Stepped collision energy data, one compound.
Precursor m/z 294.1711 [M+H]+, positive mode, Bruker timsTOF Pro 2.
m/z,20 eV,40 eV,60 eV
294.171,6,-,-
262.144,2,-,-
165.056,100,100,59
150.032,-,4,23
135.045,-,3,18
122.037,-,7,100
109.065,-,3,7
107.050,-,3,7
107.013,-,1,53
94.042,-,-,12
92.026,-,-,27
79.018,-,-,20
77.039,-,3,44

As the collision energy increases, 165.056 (C9H9O3+) gives way to 122.037 (C7H6O2+) as the dominant ion.
1. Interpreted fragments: 165.056 C9H9O3+, 150.032 C8H6O3+, 135.045 C8H7O2+, 122.037 C7H6O2+, 94.042 C6H6O+, 92.026 C6H4O+, 79.018 C5H3O+, 77.039 C6H5+
2. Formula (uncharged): C16H23NO4
3. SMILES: COc1ccc(C(=O)NC2CCCCC2OC)c(OC)c1
